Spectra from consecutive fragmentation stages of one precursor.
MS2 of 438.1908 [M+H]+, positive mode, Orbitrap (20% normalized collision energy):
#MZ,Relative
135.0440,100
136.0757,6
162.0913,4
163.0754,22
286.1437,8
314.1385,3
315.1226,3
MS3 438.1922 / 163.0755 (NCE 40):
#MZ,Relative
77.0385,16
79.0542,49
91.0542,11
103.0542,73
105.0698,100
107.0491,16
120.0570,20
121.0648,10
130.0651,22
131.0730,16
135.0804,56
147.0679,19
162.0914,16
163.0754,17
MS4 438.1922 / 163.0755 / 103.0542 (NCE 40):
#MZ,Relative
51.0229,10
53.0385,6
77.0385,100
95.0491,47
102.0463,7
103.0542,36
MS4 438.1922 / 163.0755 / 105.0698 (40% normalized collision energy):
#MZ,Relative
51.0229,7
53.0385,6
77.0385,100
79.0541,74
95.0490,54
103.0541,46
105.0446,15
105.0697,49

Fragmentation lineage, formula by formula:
C25H28NO6+, minus C15H17NO4 gives C10H11O2+, minus C2H4O2 gives C8H7+
C25H28NO6+, minus C15H17NO4 gives C10H11O2+, minus C2H2O2 gives C8H9+
1. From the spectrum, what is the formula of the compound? C25H27NO6
2. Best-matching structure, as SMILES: COc1ccc(OCC(O)CN(C(=O)c2ccc(OC)cc2)c2ccc(OC)cc2)cc1
